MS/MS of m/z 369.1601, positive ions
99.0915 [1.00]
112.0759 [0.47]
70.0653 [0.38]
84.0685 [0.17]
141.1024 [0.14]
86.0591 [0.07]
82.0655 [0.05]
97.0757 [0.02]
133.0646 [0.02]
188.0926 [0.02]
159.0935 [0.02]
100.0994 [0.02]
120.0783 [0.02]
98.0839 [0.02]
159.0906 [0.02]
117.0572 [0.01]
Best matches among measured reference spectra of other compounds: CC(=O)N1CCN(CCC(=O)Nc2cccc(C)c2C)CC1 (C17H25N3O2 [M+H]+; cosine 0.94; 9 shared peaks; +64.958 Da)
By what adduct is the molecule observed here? [M+H]+
Which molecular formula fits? C16H24N4O4S
Functional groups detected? amide; tertiary amine; sulfonamide; benzene ring; piperazine
Resolved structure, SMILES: Cc1cc(S(N)(=O)=O)cc(NC(=O)CN2CCN(C(C)=O)CC2)c1C
Instrument: Bruker timsTOF Pro 2
Energy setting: 60 eV
Collision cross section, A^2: 193.7
